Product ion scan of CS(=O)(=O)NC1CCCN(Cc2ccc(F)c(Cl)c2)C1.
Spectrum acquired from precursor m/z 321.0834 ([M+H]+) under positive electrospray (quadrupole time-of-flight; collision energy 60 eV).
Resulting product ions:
over 30% at m/z 143.0069.
5 to 30% at m/z 107.0301 [C7H4F+] / 108.0373 [C7H5F+] / 116.9909.
up to 5% at m/z 83.0293.
CCS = 173.5
